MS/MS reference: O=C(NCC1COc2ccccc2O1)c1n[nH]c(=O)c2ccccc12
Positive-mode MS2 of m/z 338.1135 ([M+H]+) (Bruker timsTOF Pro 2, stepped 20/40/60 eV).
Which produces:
90.0341[63] 91.0544[11] 103.0548[4] 117.0451[33] 119.0494[13] 121.0287[13] 145.0401[94] 149.0602[12] 173.0351[64] 202.0615[7] 320.1036[12] 338.1144[100]
